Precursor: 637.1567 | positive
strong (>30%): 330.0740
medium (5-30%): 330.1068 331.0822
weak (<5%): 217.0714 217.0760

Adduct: [2M+Na]+
Neutral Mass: 307.0836
Formula: C13H14ClN5O2
Precursor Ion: C26H28Cl2N10NaO4+
Instrument: Bruker timsTOF Pro 2
Collision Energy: 60 eV
Ccs: 230.0
